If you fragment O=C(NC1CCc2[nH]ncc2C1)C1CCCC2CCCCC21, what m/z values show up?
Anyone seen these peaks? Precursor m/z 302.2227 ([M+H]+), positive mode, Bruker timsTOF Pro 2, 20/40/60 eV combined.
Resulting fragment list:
[77.0391,7]  [79.0548,2]  [80.0500,3]  [81.0704,19]  [94.0655,18]
[95.0859,12]  [104.0498,3]  [106.0528,2]  [121.0764,75]  [137.1329,17]
[138.1028,43]  [182.1543,9]  [302.2232,100]
Ion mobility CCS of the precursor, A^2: 177.8
